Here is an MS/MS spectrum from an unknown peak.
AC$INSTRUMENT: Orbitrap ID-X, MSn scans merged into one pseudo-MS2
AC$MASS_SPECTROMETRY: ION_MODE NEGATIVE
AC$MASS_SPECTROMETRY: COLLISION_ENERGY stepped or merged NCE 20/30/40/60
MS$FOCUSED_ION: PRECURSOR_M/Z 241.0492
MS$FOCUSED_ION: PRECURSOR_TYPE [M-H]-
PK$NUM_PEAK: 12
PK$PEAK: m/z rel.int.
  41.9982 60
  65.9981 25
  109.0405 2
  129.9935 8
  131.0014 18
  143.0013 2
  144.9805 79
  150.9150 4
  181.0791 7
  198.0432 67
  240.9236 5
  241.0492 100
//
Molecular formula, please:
C9H11ClN4O2
So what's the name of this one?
Tipiracil
Propose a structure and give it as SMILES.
N=C1CCCN1Cc1nc(O)nc(O)c1Cl
